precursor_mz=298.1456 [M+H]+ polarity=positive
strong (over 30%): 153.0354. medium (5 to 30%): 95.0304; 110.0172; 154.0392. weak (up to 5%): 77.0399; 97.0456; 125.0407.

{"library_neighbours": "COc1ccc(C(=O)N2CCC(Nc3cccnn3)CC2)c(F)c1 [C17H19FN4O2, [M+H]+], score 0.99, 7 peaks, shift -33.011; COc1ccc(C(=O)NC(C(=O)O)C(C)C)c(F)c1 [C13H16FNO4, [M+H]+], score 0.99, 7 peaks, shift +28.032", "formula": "C15H20FNO4", "smiles": "CC(C)(C)CN(CC(=O)O)C(=O)c1ccc(OC)cc1F", "instrument": "Bruker timsTOF Pro 2", "collision_energy": "40 eV", "ccs": "240.0"}
